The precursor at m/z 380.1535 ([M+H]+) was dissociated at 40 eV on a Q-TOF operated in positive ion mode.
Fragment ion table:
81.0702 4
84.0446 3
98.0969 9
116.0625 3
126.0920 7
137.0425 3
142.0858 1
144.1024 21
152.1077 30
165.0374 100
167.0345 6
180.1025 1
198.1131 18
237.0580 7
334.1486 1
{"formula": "C19H25NO5S", "smiles": "CC1(C(=O)O)CCN(C(=O)CCS(=O)(=O)c2ccc3c(c2)CCC3)CC1"}
